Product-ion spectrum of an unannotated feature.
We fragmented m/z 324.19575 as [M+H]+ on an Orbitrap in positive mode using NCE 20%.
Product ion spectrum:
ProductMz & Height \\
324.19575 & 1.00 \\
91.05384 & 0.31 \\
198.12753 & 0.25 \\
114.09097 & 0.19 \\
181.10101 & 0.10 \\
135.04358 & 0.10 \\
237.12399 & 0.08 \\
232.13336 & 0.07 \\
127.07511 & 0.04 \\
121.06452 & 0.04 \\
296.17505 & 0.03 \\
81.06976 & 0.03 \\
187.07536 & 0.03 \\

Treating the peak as [M+H]+ leaves a neutral of 324.19575 - 1.0073 = 323.1885 Da.
Even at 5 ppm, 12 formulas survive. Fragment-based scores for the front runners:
C21H25NO2 -0.2 ppm, 91%
C12H27FN5O2P -0.5 ppm, 56%
C11H23F2N7O2 +1.1 ppm, 58%
C18H26FNO3 -3.7 ppm, 61%
C14H22FN7O +4.6 ppm, 67%
Peak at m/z 232.13336: consistent with C14H18NO2+ from C21H25NO2, impossible for C14H22FN7O.
C21H25NO2 (-0.2 ppm, RDBE 10) gives the best fit to the product ions.
Product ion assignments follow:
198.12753 C14H16N+, loss of C7H10O2
181.10101 C14H13+, loss of C7H13NO2
135.04358 C8H7O2+, loss of C13H19N
114.09097 C6H12NO+, loss of C15H14O
91.05384 C7H7+, loss of C14H19NO2; benzyl/tropylium
Which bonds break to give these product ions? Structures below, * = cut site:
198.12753 *N(Cc1ccccc1)Cc1ccccc1
Best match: O=C(O)C1CCC(N(Cc2ccccc2)Cc2ccccc2)CC1 [C21H25NO2]
